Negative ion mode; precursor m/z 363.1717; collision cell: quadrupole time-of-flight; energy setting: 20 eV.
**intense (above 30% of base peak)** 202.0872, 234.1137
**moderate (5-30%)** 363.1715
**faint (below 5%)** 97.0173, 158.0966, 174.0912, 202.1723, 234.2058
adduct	[M-H]-
neutral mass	364.1787
formula	C22H24N2O3
precursor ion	C22H23N2O3-
smiles	c12ccccc1c(CC(NC(=O)CCc1ccc(C)cc1)C(=O)OC)c[nH]2
